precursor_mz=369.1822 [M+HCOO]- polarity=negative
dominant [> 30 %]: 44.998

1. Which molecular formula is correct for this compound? C20H24N2O2
2. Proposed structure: CCc1nc2ccccc2n1CC(O)COc1ccc(C)c(C)c1
3. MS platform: Orbitrap ID-X
4. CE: NCE 20
